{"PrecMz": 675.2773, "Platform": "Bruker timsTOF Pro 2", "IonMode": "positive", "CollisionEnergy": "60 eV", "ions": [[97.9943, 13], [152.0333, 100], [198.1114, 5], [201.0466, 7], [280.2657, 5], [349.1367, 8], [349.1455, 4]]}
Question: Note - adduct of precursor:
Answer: [2M+Na]+
Question: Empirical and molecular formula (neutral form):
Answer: C16H20F2N2O3
Question: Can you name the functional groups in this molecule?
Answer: carboxylic acid; urea; benzene ring; piperidine; aryl fluoride
Question: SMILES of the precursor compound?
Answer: CC(CNC(=O)N1CCC(c2cccc(F)c2F)CC1)C(=O)O
